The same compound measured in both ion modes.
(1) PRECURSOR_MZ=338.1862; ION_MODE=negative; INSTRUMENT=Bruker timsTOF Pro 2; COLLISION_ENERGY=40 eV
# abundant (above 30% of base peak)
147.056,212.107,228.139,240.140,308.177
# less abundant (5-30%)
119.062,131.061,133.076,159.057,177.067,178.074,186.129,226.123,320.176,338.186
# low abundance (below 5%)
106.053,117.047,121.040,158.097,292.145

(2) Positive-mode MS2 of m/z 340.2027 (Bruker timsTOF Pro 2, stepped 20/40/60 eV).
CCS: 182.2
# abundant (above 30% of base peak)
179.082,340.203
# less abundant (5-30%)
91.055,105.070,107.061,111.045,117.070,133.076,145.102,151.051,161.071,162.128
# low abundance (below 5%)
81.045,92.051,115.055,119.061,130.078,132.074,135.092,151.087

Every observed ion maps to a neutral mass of 339.1935 from 338.1862 as [M-H]-; 339.1954 from 340.2027 as [M+H]+.
Elemental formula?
C20H25N3O2
Product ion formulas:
from the [M-H]- precursor, 308.177 C19H22N3O-, 240.140 C16H18NO-, 228.139 C15H18NO-, 212.107 C14H14NO-, 147.056 C8H7N2O-
Predicted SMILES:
CC1(C)CN(C(=O)C2CCCOC2c2ncc[nH]2)Cc2ccccc21
